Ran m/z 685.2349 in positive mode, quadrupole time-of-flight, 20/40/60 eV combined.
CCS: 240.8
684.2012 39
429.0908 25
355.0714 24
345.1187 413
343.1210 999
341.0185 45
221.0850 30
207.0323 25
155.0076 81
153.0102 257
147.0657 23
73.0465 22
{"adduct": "[2M+H]+", "formula": "C19H19ClN2O2", "rdbe": "11", "smiles": "Cc1ccc(C(=O)N2CC3CC(C2)c2cccc(=O)n2C3)c(Cl)c1"}
